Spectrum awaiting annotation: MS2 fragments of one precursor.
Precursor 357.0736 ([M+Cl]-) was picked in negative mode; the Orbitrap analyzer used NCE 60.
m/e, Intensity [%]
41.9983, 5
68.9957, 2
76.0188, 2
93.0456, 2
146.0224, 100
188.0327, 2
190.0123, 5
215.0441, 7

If [M+Cl]- is correct, the neutral compound is 357.0736 - 34.9694 = 322.1042 Da.
Candidates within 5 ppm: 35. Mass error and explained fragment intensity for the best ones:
C15H13F3N4O +0.2 ppm, 100%
C13H10N10O +0.9 ppm, 98%
C12H14F4N4O2 -3.4 ppm, 100%
C13H18F3N2O2P -5.0 ppm, 100%
Fragment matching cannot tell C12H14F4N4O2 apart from C15H13F3N4O; the correct formula is C15H13F3N4O (+0.2 ppm, RDBE 10).
Key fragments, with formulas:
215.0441 C9H6F3N2O-, loss of C6H7ClN2
146.0224 C6H3F3N-, loss of C9H10ClN3O
41.9983 CNO-, loss of C14H13ClF3N3; cyanate
Here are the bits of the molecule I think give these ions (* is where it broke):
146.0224 *c1ccc(C(F)(F)F)nc1
Verdict: C(F)(F)(F)c1ccc(C(=O)NC2CN(c3ccccn3)C2)cn1 (formula C15H13F3N4O).
